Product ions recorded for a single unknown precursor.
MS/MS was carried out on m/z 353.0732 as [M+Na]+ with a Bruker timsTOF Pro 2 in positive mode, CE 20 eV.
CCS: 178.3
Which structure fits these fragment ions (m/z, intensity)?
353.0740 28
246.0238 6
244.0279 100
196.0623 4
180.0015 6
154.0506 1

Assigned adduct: [M+Na]+. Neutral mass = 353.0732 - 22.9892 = 330.0840 Da.
83 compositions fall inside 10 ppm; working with C17H15FN2O2S (+0.5 ppm; RDBE 11).
Peak-by-peak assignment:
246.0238 C10H8FN2NaOS+, loss of C7H7O
244.0279 C10H9N2NaO2S+, loss of C7H6F
180.0015 C7H6FNaOS+, loss of C10H9N2O
Fragment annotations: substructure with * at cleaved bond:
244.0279 *S(=O)Cc1nc(-c2ccccc2C)no1
180.0015 *S(=O)Cc1cccc(F)c1
Conclusion: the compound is Cc1ccccc1-c1noc(CS(=O)Cc2cccc(F)c2)n1, formula C17H15FN2O2S.
